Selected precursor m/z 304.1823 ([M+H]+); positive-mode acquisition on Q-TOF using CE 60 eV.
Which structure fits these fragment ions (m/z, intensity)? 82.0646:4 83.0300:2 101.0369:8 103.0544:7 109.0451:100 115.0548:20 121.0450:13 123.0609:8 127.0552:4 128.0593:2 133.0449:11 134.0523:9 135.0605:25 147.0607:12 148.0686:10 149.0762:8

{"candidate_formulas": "C17H22FN3O (+1.1 ppm), C7H23F2N9S (-4.9 ppm), C9H21N9O3 (-5.6 ppm), C12H25N5O2S (+7.0 ppm); 15 CHNOPSFCl formulas within 10 ppm", "formula": "C17H22FN3O", "smiles": "CCc1nnc(CN2CCCC(c3ccc(F)cc3)CC2)o1", "name": "1-[(5-ethyl-1,3,4-oxadiazol-2-yl)methyl]-4-(4-fluorophenyl)azepane"}
